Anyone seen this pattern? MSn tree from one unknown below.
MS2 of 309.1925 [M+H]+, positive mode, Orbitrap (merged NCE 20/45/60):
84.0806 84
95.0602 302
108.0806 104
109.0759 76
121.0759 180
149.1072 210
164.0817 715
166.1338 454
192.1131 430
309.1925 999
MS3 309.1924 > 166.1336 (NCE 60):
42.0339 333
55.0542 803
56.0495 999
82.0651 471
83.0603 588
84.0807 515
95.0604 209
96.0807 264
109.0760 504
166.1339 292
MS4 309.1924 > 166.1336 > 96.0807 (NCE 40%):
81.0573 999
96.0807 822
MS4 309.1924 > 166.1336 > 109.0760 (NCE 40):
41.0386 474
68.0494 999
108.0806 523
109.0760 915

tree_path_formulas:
C15H25N4O3+ -(C6H9NO3)-> C9H16N3+ -(C3H6N2)-> C6H10N+
C15H25N4O3+ -(C6H9NO3)-> C9H16N3+ -(C3H7N)-> C6H9N2+
Write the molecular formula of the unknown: C15H24N4O3
Molecular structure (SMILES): O1CCOCC1CNC(=O)N1CCC(c2cncn2C)CC1
